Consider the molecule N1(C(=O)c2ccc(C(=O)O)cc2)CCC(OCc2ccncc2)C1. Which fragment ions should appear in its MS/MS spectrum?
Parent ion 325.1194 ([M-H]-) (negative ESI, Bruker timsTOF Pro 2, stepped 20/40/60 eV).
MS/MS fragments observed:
-----
(325.120,1.00)
(281.130,0.24)
(253.099,0.03)
(202.087,0.03)
(174.092,0.03)
(162.056,0.06)
(161.048,0.03)
(120.045,0.04)
(108.045,0.27)
(90.035,0.04)
(78.035,0.21)
(76.032,0.02)
-----
CCS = 190.7
